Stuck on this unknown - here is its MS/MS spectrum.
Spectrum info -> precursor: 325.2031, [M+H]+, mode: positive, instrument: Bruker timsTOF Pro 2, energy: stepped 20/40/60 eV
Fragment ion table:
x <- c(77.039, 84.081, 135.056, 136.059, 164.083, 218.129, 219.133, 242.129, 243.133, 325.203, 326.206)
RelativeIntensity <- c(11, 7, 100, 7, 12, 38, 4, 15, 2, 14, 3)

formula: C19H24N4O
smiles: Cc1ccccc1NC1CCN(C(=O)c2cc(C3CC3)[nH]n2)CC1
